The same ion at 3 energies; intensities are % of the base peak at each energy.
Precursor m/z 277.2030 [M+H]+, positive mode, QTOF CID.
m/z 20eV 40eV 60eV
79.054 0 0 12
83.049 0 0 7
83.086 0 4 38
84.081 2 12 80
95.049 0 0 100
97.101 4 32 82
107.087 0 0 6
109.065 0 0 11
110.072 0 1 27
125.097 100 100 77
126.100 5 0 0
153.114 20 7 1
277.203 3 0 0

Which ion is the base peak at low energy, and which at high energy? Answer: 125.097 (C8H13O+) and 95.049 (C6H7O+), respectively.
Question: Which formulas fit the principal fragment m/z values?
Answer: 153.114 C7H13N4+; 125.097 C8H13O+; 110.072 C5H8N3+; 109.065 C7H9O+; 97.101 C7H13+; 95.049 C6H7O+; 84.081 C5H10N+; 83.086 C6H11+
Question: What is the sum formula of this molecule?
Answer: C15H24N4O
Question: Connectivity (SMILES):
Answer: CC1(C)C(C(=O)N2CCC(n3ccnn3)CC2)C1(C)C
